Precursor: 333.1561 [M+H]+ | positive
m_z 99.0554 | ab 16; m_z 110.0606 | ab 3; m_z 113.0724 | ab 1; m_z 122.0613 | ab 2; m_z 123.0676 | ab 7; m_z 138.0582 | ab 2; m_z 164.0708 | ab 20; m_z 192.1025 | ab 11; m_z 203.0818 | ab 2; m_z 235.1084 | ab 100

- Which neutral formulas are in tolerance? C16H20N4O4 (+1.1 ppm), C12H24F3N2O3P (+3.5 ppm), C16H21ClN6 (-8.4 ppm); 50 CHNOPSFCl formulas within 10 ppm
- Deduce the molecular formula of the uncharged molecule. C16H20N4O4
- Which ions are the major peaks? 235.1084 C12H15N2O3+, 164.0708 C9H10NO2+, 99.0554 C4H7N2O+
- Structure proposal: c1(C2OCCCC2NC(=O)Nc2cc(C)on2)ccnc(OC)c1
- Which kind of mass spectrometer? Bruker timsTOF Pro 2
- Collision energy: 40 eV
- Collision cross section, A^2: 177.3
